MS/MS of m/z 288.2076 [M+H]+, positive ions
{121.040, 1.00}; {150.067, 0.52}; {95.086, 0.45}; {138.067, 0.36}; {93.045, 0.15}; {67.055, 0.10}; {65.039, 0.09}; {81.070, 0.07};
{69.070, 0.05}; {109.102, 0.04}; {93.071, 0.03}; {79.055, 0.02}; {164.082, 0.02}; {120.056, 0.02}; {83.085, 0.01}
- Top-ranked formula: C17H25N3O
- Precursor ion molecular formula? C17H26N3O+
- Inferred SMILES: Cc1ccc(C(=O)N2CC3(CCCCC3)C2C(C)C)nn1
- Which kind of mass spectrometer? Bruker timsTOF Pro 2
- CE: 40 eV
- CCS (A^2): 172.6
